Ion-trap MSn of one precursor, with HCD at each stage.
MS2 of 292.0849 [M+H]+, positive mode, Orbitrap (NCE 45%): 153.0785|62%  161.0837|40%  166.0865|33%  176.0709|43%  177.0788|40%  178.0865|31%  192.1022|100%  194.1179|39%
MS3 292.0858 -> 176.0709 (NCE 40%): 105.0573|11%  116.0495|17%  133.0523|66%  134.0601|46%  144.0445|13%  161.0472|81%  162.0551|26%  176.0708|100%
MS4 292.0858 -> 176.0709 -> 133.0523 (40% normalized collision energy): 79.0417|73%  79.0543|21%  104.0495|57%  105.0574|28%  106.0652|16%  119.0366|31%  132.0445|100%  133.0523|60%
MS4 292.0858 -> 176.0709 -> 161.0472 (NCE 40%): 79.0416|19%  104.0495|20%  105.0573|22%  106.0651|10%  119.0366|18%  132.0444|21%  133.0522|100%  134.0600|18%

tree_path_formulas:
C11H18NO6S+ -(CH8O4S)-> C10H10NO2+ -(C2H3O)-> C8H7NO+
C11H18NO6S+ -(CH8O4S)-> C10H10NO2+ -(CH3)-> C9H7NO2+
1. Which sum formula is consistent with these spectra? C11H17NO6S
2. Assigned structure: COc1cc(NCC(O)CS(=O)(=O)O)cc(OC)c1
